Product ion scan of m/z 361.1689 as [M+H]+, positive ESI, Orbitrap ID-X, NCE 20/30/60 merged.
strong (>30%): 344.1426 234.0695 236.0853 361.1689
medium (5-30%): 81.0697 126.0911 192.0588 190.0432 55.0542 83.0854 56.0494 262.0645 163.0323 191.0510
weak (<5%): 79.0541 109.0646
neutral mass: 360.1620
precursor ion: C18H25N4O2S+
fragments: 344.1426 C18H22N3O2S+; 236.0853 C11H14N3OS+; 234.0695 C11H12N3OS+; 126.0911 C7H12NO+; 81.0697 C6H9+
neutral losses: H3N (ammonia) to 344.1426
formula: C18H24N4O2S
rdbe: 9
groups: amide; primary amine; aniline nitrogen; benzene ring; morpholine; thiazole
smiles: NC1CCCC(C(=O)Nc2ccc3nc(N4CCOCC4)sc3c2)C1
